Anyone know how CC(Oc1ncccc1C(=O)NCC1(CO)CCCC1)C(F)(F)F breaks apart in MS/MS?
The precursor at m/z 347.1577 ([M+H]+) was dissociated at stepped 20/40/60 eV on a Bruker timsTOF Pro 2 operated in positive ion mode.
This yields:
94.0293|16 / 95.0860|6 (C7H11+) / 122.0241|47 (C6H4NO2+) / 198.0370|4 / 218.0433|100 (C9H7F3NO2+) / 235.0699|10 (C9H10F3N2O2+) / 247.0694|8 (C10H10F3N2O2+) / 329.1476|61 (C16H20F3N2O2+) / 347.1582|21 (C16H22F3N2O3+)
